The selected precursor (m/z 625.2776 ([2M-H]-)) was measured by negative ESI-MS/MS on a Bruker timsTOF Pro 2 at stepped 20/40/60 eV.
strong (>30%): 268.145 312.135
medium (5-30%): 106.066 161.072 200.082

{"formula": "C17H19N3O3", "smiles": "O=C(O)Cc1cccc(NC(=O)c2ccn(C3CCCC3)n2)c1", "name": "2-[3-(1-cyclopentyl-1H-pyrazole-3-amido)phenyl]acetic acid"}
